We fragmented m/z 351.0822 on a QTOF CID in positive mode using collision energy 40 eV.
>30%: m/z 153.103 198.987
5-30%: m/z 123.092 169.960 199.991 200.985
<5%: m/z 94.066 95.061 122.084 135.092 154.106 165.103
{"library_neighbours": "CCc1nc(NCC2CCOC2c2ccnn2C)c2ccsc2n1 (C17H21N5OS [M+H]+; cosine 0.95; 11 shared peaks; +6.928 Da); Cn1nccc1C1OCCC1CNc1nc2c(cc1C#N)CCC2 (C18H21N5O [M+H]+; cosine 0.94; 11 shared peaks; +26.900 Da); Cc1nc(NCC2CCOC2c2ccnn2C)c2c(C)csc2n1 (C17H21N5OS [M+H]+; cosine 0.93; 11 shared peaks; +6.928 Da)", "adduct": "[M+H]+", "formula": "C15H19BrN4O", "fragments": "198.987 C7H8BrN2+; 169.960 C6H5BrN+; 153.103 C8H13N2O+; 135.092 C8H11N2+; 123.092 C7H11N2+", "groups": "pyridine; pyrazole; aryl bromide", "smiles": "Cc1cc(NCC2CCOC2c2ccnn2C)ncc1Br"}
